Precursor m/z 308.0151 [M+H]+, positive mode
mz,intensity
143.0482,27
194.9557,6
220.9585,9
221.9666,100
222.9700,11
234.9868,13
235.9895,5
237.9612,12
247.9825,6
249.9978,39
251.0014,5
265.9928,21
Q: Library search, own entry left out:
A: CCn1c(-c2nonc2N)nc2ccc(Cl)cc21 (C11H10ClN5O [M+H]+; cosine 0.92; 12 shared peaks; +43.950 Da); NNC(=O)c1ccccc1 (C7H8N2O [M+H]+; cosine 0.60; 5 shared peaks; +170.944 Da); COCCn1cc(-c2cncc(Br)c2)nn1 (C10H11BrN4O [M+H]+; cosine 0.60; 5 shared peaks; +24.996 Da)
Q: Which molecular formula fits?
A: C11H10BrN5O
Q: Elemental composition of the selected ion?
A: C11H11BrN5O+
Q: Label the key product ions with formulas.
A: 194.9557 C7H4BrN2+
Q: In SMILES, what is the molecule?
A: CCn1c(-c2nonc2N)nc2cc(Br)ccc21
Q: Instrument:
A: Bruker timsTOF Pro 2
Q: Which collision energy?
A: 40 eV
Q: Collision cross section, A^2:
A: 158.8
